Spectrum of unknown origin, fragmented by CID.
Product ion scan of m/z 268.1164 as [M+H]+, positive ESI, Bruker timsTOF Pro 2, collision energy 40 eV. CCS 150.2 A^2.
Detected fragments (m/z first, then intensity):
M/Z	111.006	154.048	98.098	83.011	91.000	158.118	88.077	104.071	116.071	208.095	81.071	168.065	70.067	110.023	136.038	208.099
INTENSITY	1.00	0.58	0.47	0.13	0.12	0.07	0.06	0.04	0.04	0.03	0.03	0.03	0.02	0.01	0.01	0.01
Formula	C11H16F3NO3
Name	methyl 2-(N-cyclobutyl-3,3,3-trifluoropropanamido)propanoate
Smiles	C(C)(C(=O)OC)N(C(=O)CC(F)(F)F)C1CCC1
